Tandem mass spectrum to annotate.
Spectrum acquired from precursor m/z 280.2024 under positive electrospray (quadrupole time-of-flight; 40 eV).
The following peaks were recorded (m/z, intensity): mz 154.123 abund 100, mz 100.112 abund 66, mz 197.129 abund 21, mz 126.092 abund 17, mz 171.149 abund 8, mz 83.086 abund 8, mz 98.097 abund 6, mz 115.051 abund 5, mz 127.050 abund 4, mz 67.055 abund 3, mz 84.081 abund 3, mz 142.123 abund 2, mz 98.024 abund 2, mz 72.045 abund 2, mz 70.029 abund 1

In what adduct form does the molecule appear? [M+H]+. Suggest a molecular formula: C15H25N3O2. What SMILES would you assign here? C1CCC(C)N(C(=O)CCNC(=O)NC2CC=CC2)C1.
